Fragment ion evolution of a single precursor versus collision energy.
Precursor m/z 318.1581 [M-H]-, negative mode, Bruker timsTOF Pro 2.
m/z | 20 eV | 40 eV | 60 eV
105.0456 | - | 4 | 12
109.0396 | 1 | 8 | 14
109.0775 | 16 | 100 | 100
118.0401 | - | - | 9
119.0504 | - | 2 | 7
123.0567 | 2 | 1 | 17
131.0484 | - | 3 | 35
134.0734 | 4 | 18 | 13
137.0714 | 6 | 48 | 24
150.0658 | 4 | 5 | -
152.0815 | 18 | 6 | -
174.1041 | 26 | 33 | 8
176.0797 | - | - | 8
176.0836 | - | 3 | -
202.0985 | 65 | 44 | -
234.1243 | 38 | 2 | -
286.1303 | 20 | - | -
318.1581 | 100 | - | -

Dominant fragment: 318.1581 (C15H20N5O3-) at low energy, 109.0775 (C6H9N2-) at high energy.
Fragments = 286.1303 C14H16N5O2-, 234.1243 C12H16N3O2-, 202.0985 C11H12N3O-, 174.1041 C10H12N3-, 152.0815 C7H10N3O-, 137.0714 C7H9N2O-, 134.0734 C7H8N3-, 123.0567 C6H7N2O-
Formula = C15H21N5O3
Smiles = O(C)C1CC(c2nc(C)no2)N(C(=O)c2cc(C(C)C)[nH]n2)C1
